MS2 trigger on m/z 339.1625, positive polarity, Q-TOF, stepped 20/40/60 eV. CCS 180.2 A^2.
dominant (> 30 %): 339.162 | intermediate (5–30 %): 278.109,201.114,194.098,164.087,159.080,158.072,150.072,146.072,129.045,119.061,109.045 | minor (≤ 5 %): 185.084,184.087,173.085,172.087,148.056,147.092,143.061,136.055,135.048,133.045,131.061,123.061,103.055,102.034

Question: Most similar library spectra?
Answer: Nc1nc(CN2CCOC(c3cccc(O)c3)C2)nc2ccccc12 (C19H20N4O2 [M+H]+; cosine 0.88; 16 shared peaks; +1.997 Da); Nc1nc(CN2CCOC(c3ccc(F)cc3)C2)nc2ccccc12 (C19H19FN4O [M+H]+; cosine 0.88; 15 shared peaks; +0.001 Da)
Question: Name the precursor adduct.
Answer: [M+H]+
Question: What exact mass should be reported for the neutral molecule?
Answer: 338.1543
Question: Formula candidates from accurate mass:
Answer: C18H26O4S (+0.1 ppm), C16H28F2OS2 (+0.8 ppm), C19H19FN4O (+2.8 ppm), C19H27FS2 (+4.1 ppm); 47 CHNOPSFCl formulas within 10 ppm
Question: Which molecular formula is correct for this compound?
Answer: C19H19FN4O
Question: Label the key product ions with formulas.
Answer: 159.080 C11H11O+, 158.072 C9H8N3+, 129.045 C8H5N2+
Question: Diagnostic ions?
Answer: 109.045 = fluorobenzyl
Question: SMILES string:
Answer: Nc1nc(CN2CCOC(c3cccc(F)c3)C2)nc2ccccc12
Question: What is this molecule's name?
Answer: 2-{[2-(3-fluorophenyl)morpholin-4-yl]methyl}quinazolin-4-amine
